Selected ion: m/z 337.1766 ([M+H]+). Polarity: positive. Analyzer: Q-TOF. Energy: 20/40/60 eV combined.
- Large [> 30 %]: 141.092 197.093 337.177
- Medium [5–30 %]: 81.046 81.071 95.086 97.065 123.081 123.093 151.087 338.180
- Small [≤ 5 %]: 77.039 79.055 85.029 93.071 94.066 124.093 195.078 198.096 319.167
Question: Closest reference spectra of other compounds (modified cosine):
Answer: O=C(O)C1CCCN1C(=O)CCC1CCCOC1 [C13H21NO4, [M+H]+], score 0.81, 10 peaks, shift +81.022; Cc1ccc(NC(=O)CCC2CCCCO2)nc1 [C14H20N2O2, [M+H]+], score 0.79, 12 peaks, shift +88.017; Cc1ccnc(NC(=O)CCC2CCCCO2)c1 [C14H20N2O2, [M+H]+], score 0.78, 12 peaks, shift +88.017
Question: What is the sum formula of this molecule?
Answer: C17H24N2O5
Question: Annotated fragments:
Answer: 197.093 C9H13N2O3+, 141.092 C8H13O2+, 123.093 C7H11N2+, 97.065 C6H9O+, 95.086 C7H11+
Question: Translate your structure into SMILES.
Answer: C(=O)(CCC1CCCCO1)N1CCC(c2cc(C(=O)O)on2)CC1
